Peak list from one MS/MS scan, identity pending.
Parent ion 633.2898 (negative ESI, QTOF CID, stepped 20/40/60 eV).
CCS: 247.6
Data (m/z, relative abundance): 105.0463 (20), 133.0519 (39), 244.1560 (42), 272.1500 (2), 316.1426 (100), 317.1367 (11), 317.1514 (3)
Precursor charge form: [2M-H]-
Formula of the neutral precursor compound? C15H19N5O3
Any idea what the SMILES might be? Cn1nnc2c(C(=O)N(CC(=O)O)C3CCCCC3)ccnc21
